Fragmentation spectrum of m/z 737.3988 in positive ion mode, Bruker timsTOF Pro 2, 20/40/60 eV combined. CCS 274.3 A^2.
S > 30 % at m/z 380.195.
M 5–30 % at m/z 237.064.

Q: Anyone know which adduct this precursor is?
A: [2M+Na]+
Q: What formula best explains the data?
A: C20H27N3O3
Q: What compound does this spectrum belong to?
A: (3S)-N-[(1-methyl-2-oxo-1,2-dihydroquinolin-3-yl)methyl]-3-(2-methylpropyl)morpholine-4-carboxamide
Q: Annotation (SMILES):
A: CC(C)CC1COCCN1C(=O)NCc1cc2ccccc2n(C)c1=O
